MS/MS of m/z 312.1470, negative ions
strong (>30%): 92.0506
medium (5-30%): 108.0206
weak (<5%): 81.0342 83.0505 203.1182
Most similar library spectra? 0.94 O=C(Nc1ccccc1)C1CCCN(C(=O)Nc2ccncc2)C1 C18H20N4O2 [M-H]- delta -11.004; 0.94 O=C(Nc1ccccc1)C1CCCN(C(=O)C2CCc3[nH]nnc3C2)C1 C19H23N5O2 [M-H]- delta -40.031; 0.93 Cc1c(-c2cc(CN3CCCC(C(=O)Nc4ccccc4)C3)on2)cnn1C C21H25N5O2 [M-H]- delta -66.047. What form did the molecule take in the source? [M-H]-. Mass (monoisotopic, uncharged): 313.1539. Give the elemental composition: C16H19N5O2. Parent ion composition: C16H18N5O2-. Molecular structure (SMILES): c1ccccc1NC(=O)C1CCCN(C(=O)Nc2cn[nH]c2)C1. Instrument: Bruker timsTOF Pro 2. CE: 60 eV. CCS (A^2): 186.6.
